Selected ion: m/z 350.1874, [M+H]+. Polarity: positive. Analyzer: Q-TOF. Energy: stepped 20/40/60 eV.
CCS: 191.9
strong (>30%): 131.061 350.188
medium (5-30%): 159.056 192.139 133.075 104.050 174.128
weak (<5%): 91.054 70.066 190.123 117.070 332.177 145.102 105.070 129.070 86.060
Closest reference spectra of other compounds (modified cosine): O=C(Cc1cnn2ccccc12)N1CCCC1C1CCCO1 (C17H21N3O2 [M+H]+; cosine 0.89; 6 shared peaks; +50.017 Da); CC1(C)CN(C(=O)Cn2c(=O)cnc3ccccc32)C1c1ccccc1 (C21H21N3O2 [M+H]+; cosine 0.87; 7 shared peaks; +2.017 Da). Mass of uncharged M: 349.1790. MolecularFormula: C21H23N3O2. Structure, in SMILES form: O=C(Cc1c[nH]c2ncccc12)N1CCC(c2ccccc2)C(CO)C1. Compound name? 1-[(3R,4R)-3-(hydroxymethyl)-4-phenylpiperidin-1-yl]-2-{1H-pyrrolo[2,3-b]pyridin-3-yl}ethan-1-one.
